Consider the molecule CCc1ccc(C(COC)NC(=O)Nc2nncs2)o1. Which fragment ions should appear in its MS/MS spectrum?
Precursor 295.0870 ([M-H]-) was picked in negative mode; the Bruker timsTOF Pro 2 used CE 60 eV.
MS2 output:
BEGIN PEAKS
66.0100:38,
72.9873:43,
95.0496:8 (C6H7O-),
99.9983:100 (C2H2N3S-),
119.0568:6,
136.0497:12,
136.0750:34 (C8H10NO-),
136.0879:7
END PEAKS
Collision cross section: 175.5
